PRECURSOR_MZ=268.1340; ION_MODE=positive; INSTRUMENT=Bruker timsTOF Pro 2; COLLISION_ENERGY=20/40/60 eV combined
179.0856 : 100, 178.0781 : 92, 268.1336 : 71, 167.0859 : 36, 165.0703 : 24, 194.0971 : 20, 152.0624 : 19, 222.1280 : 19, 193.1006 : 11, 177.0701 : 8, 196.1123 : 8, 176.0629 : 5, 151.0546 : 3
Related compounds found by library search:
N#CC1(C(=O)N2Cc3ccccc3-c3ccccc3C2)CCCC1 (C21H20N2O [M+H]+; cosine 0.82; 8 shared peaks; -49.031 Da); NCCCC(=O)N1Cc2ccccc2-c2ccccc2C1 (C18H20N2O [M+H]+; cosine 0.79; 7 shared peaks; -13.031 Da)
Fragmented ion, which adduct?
[M+H]+
neutral_monoisotopic_mass:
267.1259
Candidate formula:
C17H17NO2
Elucidated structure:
CC(O)C(=O)N1Cc2ccccc2-c2ccccc2C1
Identify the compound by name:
1-{9-azatricyclo[9.4.0.0,2,7]pentadeca-1(15),2,4,6,11,13-hexaen-9-yl}-2-hydroxypropan-1-one
